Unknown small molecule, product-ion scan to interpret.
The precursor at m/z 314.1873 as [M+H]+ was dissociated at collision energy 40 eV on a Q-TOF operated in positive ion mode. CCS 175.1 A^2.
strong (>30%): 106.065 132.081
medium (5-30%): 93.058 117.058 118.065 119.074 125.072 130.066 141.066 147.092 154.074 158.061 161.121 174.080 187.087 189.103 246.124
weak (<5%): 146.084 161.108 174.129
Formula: C18H23N3O2
Smiles: Cn1c(CN(c2ccccc2)C2CCCC2)cc(=O)n(C)c1=O
